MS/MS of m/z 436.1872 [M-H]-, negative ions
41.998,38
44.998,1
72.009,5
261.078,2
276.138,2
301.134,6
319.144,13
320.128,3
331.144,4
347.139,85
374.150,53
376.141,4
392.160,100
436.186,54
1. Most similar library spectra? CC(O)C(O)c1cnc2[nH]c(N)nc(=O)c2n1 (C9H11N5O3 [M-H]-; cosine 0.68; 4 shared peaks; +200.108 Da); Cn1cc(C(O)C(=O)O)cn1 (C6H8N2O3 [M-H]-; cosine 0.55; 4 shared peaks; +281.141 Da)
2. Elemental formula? C24H27N3O5
3. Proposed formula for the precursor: C24H26N3O5-
4. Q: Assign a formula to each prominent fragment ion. 392.160 C22H22N3O4-, 374.150 C22H20N3O3-, 347.139 C21H19N2O3-, 319.144 C20H19N2O2-, 41.998 CNO-
5. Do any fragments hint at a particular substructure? 41.998 = cyanate
6. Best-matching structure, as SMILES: CC(O)C(NC(=O)c1ccc(C#Cc2ccc(CN3CCOCC3)cc2)cc1)C(=O)NO
7. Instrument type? Orbitrap ID-X
8. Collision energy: stepped or merged NCE 15/20/60
